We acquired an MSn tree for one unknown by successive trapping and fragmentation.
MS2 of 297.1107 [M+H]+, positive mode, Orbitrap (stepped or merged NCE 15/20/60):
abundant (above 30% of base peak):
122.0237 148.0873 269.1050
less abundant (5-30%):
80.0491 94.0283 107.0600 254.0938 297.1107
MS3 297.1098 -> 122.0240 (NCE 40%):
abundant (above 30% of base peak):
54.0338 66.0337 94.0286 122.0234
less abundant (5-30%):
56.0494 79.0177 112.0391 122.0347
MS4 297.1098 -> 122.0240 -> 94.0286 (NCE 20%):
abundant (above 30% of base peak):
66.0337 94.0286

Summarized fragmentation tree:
C14H13N6O2+ -(C8H9N5)-> C6H4NO2+ -(CO)-> C5H4NO+
Formula	C14H12N6O2
Smiles	c1c(NC(=O)c2ccc(=O)[nH]c2)cccc1-n1nnnc1C
